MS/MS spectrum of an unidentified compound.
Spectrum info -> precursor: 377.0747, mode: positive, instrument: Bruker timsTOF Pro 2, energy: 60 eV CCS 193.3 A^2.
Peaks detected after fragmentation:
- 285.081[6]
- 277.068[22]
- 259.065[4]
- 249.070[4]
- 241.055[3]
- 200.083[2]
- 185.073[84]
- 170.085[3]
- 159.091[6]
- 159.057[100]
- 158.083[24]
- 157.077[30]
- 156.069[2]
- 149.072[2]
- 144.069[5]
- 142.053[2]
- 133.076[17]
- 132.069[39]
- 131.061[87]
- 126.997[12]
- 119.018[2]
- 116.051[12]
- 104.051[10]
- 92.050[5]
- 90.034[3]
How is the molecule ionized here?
[M+H]+
Neutral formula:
C16H16N4O3S2
Q: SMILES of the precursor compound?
Cc1nc2cc(C(=O)Nc3nccs3)ccc2n1C1CCS(=O)(=O)C1
